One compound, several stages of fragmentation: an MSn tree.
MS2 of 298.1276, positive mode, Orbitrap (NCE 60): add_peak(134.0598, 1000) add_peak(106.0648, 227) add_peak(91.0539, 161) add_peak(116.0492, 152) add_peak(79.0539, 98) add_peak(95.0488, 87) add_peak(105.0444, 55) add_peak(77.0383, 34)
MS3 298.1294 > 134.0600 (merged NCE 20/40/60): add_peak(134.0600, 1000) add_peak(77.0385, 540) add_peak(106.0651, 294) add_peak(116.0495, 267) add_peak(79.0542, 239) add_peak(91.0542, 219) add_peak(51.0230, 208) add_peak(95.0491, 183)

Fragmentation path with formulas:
C14H20NO6+ -(C6H12O5)-> C8H8NO+
ADDUCT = [M+H]+
FORMULA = C14H19NO6
CLASS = Carbohydrates and carbohydrate conjugates
SMILES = c1cccc(NC)c1C(=O)OC1OC(C)C(O)C(O)C1O
NAME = (3,4,5-trihydroxy-6-methyloxan-2-yl) 2-(methylamino)benzoate
